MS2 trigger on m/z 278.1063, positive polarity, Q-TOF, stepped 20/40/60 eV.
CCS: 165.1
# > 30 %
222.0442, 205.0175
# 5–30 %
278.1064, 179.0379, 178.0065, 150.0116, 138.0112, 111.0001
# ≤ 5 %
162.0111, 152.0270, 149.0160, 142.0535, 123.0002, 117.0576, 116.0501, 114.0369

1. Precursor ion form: [M+H]+
2. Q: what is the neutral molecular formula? C14H16ClN3O
3. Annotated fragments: 222.0442 C10H9ClN3O+; 205.0175 C10H6ClN2O+; 179.0379 C9H8ClN2+
4. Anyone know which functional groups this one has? amide; benzene ring; pyrazole; aryl chloride
5. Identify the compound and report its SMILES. CC(C)(C)n1cc(C(N)=O)c(-c2ccccc2Cl)n1
